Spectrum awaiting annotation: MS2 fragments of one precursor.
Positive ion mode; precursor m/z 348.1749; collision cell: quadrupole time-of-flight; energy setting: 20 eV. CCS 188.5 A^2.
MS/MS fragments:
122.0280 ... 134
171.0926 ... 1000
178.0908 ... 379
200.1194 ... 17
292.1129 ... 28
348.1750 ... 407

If [M+H]+ is correct, the neutral compound is 348.1749 - 1.0073 = 347.1676 Da.
Candidates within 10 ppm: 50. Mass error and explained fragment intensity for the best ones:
C16H19F2N7 +1.8 ppm, 100%
C18H25N3O2S +2.5 ppm, 100%
C16H27FNO4P +4.2 ppm, 100%
C19H26NO3P +7.5 ppm, 100%
Tied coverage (C18H25N3O2S / C16H19F2N7). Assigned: C18H25N3O2S | +2.5 ppm | RDBE 8
Fragment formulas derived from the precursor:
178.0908 C7H16NO2S+, loss of C11H10N2
171.0926 C11H11N2+, loss of C7H15NO2S
122.0280 C3H8NO2S+, loss of C15H18N2
Structure: CC(C)(C)S(=O)(=O)CCN1CC=C(c2c[nH]c3ncccc23)CC1 (C18H25N3O2S).
